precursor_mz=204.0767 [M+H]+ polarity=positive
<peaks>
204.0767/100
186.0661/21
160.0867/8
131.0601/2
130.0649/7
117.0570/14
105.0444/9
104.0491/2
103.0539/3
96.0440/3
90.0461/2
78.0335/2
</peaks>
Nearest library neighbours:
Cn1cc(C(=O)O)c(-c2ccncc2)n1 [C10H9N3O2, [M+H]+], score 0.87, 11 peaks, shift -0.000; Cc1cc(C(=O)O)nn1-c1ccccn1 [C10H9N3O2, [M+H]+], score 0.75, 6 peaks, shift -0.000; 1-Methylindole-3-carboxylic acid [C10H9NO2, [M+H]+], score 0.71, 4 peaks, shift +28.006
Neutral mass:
203.0695
What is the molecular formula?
C10H9N3O2
What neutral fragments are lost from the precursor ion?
H2O (water) to 186.0661; CO2 (carbon dioxide) to 160.0867
What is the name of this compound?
1-methyl-3-(pyridin-3-yl)-1H-pyrazole-4-carboxylic acid
Top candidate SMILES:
Cn1cc(C(=O)O)c(-c2cccnc2)n1
Instrument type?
Orbitrap ID-X
Collision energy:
stepped or merged NCE 20/45/60
